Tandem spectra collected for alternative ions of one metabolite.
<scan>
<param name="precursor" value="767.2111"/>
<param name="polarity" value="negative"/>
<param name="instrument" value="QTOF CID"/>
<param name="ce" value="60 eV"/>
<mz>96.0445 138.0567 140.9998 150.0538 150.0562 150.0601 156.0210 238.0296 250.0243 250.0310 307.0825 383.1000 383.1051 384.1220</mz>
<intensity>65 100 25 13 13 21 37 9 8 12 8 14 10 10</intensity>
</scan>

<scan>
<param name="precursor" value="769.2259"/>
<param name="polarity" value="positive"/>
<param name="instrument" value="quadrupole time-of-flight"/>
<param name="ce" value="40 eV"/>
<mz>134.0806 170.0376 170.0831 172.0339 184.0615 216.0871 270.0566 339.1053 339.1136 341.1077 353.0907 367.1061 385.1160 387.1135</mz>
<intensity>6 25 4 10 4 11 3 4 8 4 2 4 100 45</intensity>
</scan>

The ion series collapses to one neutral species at 384.1092 from 767.2111 as [2M-H]-; 384.1093 from 769.2259 as [2M+H]+.
Q: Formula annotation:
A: C17H21ClN2O6
Q: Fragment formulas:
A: from the [2M+H]+ precursor, 385.1160 C17H22ClN2O6+; 367.1061 C17H20ClN2O5+; 216.0871 C9H14NO5+; 170.0376 C8H9ClNO+; 134.0806 C5H12NO3+
Q: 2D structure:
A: c1cc(OC)c(N2CC(C(=O)NC(C)(COC)C(=O)O)CC2=O)cc1Cl
Q: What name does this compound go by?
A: 2-{[1-(5-chloro-2-methoxyphenyl)-5-oxopyrrolidin-3-yl]formamido}-3-methoxy-2-methylpropanoic acid
